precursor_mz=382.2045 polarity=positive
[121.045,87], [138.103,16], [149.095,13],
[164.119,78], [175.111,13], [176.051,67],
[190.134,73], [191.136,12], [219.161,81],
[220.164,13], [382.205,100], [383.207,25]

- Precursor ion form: [M+H]+
- What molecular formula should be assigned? C21H24FN5O
- Assign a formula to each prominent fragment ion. 219.161 C12H19N4+, 190.134 C11H16N3+, 176.051 C10H7FNO+, 164.119 C9H14N3+, 138.103 C7H12N3+
- Top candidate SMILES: c1cnc(N2CCN(Cc3ncc(-c4ccc(F)cc4)o3)CC2)nc1C(C)C
- Instrument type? Bruker timsTOF Pro 2
- Collision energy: stepped 20/40/60 eV
- CCS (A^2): 204.3
